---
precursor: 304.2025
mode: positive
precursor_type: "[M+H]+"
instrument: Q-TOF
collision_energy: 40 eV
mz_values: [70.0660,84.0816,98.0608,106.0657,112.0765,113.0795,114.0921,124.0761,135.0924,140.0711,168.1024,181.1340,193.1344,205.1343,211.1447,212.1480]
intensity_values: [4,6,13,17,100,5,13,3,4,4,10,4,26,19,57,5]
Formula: C17H25N3O2
Smiles: O=C(N1CCCC1)C1(O)CCCN(CCc2ccncc2)C1
